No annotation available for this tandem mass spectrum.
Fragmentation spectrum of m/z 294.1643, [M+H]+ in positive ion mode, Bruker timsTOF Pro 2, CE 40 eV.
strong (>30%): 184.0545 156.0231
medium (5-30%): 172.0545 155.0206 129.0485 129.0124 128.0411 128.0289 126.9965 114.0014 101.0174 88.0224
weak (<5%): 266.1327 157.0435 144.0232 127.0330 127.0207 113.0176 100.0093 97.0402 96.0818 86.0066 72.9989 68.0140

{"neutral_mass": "293.1562", "precursor_ion": "C15H24N3OS+", "fragments": "184.0545 C7H10N3OS+, 156.0231 C5H6N3OS+, 101.0174 C3H5N2S+", "formula": "C15H23N3OS", "rdbe": "6", "groups": "amide, thiazole", "smiles": "CCNc1ncc(C(=O)N2CC3(CCC3)C2C(C)C)s1"}
